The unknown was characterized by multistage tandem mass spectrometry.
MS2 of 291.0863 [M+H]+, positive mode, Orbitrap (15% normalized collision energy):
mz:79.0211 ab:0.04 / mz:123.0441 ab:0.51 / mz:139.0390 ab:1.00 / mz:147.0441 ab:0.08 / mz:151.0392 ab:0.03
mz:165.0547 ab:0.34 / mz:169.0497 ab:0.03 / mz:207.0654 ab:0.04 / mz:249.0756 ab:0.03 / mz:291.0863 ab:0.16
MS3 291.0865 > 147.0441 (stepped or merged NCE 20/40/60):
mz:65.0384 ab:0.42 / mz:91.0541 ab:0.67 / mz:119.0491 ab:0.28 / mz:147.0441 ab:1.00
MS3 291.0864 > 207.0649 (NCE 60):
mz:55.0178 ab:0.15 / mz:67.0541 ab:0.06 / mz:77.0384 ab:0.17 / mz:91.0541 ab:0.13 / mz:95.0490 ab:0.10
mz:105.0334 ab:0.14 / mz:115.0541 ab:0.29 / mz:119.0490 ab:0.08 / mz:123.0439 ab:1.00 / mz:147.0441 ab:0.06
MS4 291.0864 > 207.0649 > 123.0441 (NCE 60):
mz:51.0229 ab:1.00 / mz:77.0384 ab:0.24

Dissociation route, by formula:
C15H15O6+ -(C6H8O4)-> C9H7O2+
- Write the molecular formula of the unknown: C15H14O6
- Title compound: (+)-catechin
- Proposed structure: c1c(O)cc2c(c1O)CC(O)C(c1ccc(O)c(O)c1)O2
- Where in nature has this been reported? Camellia sinensis, Vitis vinifera, among others
